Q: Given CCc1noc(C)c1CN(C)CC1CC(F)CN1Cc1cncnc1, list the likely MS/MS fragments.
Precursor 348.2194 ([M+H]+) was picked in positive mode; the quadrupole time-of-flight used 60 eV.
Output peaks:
66.034	30
93.045	100
95.029	11
95.060	15
96.045	68
110.016	8
153.035	31
194.109	19
Ion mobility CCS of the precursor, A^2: 176.8
